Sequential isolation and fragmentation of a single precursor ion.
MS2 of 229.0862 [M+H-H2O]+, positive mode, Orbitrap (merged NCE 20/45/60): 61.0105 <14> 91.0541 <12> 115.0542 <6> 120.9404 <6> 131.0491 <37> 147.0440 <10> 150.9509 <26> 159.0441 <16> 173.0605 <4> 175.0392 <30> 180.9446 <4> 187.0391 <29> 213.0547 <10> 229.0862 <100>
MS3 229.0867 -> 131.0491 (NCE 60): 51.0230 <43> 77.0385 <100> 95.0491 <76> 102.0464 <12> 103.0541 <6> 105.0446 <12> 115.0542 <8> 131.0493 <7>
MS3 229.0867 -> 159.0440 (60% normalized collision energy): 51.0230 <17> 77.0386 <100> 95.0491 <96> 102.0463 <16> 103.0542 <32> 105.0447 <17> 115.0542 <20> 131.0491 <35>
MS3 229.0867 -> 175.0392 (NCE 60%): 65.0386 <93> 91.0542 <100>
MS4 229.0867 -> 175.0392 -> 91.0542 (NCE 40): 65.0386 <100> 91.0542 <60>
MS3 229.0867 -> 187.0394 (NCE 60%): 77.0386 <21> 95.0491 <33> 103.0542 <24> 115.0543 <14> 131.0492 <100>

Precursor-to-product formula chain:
C14H13O3+ -(C5H6O2)-> C9H7O+
C14H13O3+ -(C4H6O)-> C10H7O2+
C14H13O3+ -(C4H6)-> C10H7O3+
C14H13O3+ -(C3H6)-> C11H7O3+
1. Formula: C14H14O4
2. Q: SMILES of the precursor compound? CC1(C)Oc2cc3oc(=O)ccc3cc2CC1O
3. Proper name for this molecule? Decursinol
